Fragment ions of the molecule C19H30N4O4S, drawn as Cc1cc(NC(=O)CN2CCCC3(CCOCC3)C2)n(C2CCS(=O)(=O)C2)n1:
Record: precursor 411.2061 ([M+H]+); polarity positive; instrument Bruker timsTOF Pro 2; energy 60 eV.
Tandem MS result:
strong (>30%): 168.139 [C10H18NO+]
medium (5-30%): 95.086 [C7H11+] 123.082 [C8H11O+]
weak (<5%): 79.055 [C6H7+] 81.070 [C6H9+] 84.081 [C5H10N+] 93.070 [C7H9+] 124.112 [C8H14N+]
